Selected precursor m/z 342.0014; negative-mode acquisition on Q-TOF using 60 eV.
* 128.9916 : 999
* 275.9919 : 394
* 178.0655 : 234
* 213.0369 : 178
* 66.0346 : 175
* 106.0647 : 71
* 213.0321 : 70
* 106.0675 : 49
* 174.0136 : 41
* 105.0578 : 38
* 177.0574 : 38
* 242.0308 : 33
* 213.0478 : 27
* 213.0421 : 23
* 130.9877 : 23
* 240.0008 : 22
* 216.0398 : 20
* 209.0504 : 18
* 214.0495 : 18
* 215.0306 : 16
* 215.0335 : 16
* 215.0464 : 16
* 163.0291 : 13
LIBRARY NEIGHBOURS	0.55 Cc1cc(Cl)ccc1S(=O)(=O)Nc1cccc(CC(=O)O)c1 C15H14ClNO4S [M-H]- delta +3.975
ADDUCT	[M-H]-
NEUTRAL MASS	343.0081
FORMULA	C14H11ClFNO4S
SMILES	O=C(O)Cc1cccc(NS(=O)(=O)c2cc(Cl)ccc2F)c1
